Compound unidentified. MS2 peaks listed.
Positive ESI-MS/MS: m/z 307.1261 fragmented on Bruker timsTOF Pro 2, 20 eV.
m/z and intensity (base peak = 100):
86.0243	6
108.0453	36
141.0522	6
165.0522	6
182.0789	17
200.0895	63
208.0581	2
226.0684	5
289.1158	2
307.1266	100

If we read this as [M+H]+, the neutral should be 307.1261 - 1.0073 = 306.1188 Da.
Accurate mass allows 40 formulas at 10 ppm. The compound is C16H16F2N2O2 (+2.7 ppm, 9 rings plus double bonds).
Proposed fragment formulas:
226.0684 C11H10F2NO2+, loss of C5H7N
200.0895 C10H12F2NO+, loss of C6H5NO
182.0789 C10H10F2N+, loss of C6H7NO2
165.0522 C10H7F2+, loss of C6H10N2O2
141.0522 C8H7F2+, loss of C8H10N2O2
86.0243 C3H4NO2+, loss of C13H13F2N
The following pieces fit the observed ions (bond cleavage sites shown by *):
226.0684 *C(=O)N1CC(O)CC1c1cc(F)ccc1F
200.0895 *N1CC(O)CC1c1cc(F)ccc1F
182.0789 *C1CC(c2cc(F)ccc2F)N(*)C1
141.0522 *CC(*)c1cc(F)ccc1F
The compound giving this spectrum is 5-(2,5-difluorophenyl)-1-(3-methyl-1H-pyrrole-2-carbonyl)pyrrolidin-3-ol, C16H16F2N2O2, SMILES Cc1cc[nH]c1C(=O)N1CC(O)CC1c1cc(F)ccc1F.
